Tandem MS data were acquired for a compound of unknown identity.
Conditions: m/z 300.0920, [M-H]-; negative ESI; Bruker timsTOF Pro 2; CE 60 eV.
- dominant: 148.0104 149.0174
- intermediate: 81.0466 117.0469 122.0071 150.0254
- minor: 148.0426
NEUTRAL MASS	301.0997
FRAGMENTS	150.0254 C7H6N2S-, 149.0174 C7H5N2S-, 148.0104 C7H4N2S-, 81.0466 C4H5N2-
FORMULA	C14H15N5OS
SMILES	Cc1cc(C(=O)NCCNc2nc3ccccc3s2)[nH]n1
